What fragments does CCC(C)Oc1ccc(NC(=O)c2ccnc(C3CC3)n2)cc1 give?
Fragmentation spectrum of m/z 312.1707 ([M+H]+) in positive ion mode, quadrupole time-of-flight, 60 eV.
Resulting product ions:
# 30-100%
119.061
# 5-30%
92.050 / 109.053 / 79.042 / 144.045 / 80.050 / 121.075
# 0-5%
118.053 / 105.045 / 133.076 / 161.071 / 68.050 / 79.030 / 107.049 / 117.047
Ion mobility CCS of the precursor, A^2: 191.0
